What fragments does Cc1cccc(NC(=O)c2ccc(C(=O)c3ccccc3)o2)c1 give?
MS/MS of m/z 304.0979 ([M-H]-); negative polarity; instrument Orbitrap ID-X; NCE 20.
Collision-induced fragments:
101.040 (9), 127.055 (43, C10H7-), 171.045 (100, C11H7O2-), 215.036 (3), 304.099 (40, C19H14NO3-)
